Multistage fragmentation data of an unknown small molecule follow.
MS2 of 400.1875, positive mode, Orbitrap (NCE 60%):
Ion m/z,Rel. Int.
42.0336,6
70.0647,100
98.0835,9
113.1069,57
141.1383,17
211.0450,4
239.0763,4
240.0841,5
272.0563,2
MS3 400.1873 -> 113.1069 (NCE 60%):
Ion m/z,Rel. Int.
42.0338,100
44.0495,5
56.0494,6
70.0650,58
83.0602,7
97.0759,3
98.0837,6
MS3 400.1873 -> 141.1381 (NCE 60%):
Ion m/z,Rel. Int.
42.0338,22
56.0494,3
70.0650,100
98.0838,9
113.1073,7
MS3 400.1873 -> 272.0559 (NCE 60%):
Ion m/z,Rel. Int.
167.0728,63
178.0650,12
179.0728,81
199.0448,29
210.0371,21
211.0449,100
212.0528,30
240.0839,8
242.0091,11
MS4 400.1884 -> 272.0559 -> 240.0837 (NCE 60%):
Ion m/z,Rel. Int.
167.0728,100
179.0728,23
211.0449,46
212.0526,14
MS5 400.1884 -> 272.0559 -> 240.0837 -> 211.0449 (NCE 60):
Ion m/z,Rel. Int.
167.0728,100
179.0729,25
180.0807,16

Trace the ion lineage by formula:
C22H30N3S2+ -(C16H17NS2)-> C6H13N2+
C22H30N3S2+ -(C14H13NS2)-> C8H17N2+
C22H30N3S2+ -(C7H16N2)-> C15H14NS2+ -(S)-> C15H14NS+ -(C2H5)-> C13H9NS+
adduct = [M+H]+
formula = C22H29N3S2
class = Organoheterocyclic compounds > Benzothiazines > Phenothiazines
name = thiethylperazine
smiles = CCSc1ccc2c(c1)N(CCCN1CCN(C)CC1)c1ccccc1S2
